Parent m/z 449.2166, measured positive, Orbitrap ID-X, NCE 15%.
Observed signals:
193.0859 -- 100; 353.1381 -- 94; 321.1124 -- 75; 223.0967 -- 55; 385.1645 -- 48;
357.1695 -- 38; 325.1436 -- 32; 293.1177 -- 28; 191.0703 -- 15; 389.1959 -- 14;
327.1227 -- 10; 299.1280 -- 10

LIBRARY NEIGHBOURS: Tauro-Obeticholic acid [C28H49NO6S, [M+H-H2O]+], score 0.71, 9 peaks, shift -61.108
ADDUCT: [M+H]+
CANDIDATE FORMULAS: C18H33FN6O2S2 (+0.6 ppm), C24H32O8 (-0.9 ppm), C19H35F3O6S (-2.9 ppm), C21H32N6OS2 (+3.2 ppm); 83 CHNOPSFCl formulas within 5 ppm
FORMULA: C24H32O8
FRAGMENTS: 353.1381 C21H21O5+, 223.0967 C12H15O4+, 193.0859 C11H13O3+
NP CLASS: Shikimates and Phenylpropanoids; Lignans
SMILES: C=CCC12C=C(OC)C(=O)C(OC)(OC)C1C1C(C=CC)=CC2(OC)C(=O)C1(OC)OC
NAME: Isoasatone A
